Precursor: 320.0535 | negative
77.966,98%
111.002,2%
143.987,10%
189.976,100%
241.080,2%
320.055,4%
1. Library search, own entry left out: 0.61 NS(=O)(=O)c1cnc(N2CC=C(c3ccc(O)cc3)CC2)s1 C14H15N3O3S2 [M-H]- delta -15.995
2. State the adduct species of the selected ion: [M-H]-
3. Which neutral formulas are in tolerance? C14H15N3O2S2 (+0.6 ppm), C10H16Cl2F3N3O (-4.6 ppm), C8H15ClF3N5OS (-9.4 ppm); 76 CHNOPSFCl formulas within 10 ppm
4. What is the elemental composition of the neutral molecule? C14H15N3O2S2
5. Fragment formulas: 189.976 C4H4N3O2S2-, 77.966 NO2S-
6. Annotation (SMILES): NS(=O)(=O)c1cnc(N2CC=C(c3ccccc3)CC2)s1
7. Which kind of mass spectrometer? Bruker timsTOF Pro 2
8. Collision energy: 40 eV
9. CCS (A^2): 184.3
